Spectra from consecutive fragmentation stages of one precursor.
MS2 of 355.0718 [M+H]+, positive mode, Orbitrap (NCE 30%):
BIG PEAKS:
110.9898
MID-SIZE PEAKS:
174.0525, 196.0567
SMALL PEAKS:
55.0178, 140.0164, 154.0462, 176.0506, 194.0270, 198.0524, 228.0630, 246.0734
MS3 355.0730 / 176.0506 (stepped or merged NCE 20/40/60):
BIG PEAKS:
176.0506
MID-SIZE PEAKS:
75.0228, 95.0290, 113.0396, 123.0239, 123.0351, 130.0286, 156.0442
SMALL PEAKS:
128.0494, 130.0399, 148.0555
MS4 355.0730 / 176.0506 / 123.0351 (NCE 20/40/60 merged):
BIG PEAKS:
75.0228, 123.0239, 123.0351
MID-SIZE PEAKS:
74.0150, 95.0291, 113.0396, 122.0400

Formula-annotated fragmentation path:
C16H14F3N2O2S+, minus C6H7F2NOS gives C10H7FNO+
1. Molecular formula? C16H13F3N2O2S
2. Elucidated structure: O=C(Nc1ccccc1C(F)(F)F)C1CN(C(=O)c2cccs2)C1
